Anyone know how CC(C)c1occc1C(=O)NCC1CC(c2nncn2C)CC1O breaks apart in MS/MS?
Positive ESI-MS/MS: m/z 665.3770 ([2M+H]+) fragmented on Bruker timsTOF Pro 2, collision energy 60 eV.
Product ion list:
over 30% | 137.0606 [C8H9O2+]; 162.1028 [C9H12N3+]; 333.1929 [C17H25N4O3+]
5 to 30% | 179.1301 [C9H15N4+]; 180.1139 [C9H14N3O+]; 205.1095 [C10H13N4O+]; 315.1825 [C17H23N4O2+]
up to 5% | 179.1384; 197.1407 [C9H17N4O+]; 297.1723 [C17H21N4O+]
